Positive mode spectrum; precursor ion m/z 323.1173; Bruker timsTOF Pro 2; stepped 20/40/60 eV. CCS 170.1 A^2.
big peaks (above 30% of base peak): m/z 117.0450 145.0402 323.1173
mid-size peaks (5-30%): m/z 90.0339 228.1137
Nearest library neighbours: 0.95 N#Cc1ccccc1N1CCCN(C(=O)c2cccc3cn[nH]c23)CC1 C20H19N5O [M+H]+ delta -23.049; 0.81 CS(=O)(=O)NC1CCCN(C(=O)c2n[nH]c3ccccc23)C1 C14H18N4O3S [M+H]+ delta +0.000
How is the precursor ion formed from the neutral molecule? [M+H]+
What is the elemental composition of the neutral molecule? C14H18N4O3S
Deduce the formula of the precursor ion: C14H19N4O3S+
Assign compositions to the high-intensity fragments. 145.0402 C8H5N2O+; 117.0450 C7H5N2+; 90.0339 C6H4N+
Name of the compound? 1-{imidazo[1,2-a]pyridine-2-carbonyl}-N-methylpiperidine-4-sulfonamide
Resolved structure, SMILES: c1ccn2cc(C(=O)N3CCC(S(=O)(=O)NC)CC3)nc2c1
